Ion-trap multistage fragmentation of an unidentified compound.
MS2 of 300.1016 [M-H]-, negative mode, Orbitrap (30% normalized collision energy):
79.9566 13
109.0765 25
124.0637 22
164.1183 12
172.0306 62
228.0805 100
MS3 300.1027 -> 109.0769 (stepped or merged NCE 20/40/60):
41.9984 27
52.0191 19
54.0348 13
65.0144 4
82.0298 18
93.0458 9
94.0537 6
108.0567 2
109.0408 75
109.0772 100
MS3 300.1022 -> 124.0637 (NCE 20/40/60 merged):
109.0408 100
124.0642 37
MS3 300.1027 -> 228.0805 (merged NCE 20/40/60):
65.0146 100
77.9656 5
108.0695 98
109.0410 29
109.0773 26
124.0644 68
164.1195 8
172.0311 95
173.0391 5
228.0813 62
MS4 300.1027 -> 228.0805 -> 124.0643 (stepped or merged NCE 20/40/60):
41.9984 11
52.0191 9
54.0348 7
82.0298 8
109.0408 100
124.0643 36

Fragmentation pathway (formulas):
C12H18N3O4S- -(C6H9NO4S)-> C6H9N2-
C12H18N3O4S- -(C3H4O2)-> C9H14N3O2S-
formula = C12H19N3O4S
smiles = C(C)(C)c1ncc(S(=O)(=O)N(CCC(=O)O)C2CC2)[nH]1
name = 3-[N-cyclopropyl-2-(propan-2-yl)-1H-imidazole-4-sulfonamido]propanoic acid
